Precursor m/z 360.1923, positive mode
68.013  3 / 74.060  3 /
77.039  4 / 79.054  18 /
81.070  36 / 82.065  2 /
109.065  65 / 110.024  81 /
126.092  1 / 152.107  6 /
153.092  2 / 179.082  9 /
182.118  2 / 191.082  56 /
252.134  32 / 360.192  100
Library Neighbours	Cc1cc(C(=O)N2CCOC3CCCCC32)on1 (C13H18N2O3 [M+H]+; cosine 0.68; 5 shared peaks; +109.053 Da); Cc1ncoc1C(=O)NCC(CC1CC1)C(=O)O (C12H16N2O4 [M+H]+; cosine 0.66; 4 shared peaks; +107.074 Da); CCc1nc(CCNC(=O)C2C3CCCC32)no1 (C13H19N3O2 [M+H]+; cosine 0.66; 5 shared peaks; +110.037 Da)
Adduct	[M+H]+
Neutral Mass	359.1845
Formula	C19H25N3O4
Groups	amide; morpholine; pyrrolidine
Smiles	Cc1ocnc1C(=O)N1CCC2(C1)CN(C(=O)C1C3CCCC31)CCO2
Name	9-{bicyclo[3.1.0]hexane-6-carbonyl}-2-(5-methyl-1,3-oxazole-4-carbonyl)-6-oxa-2,9-diazaspiro[4.5]decane
Instrument	Bruker timsTOF Pro 2
Collision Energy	stepped 20/40/60 eV
Ccs	183.1
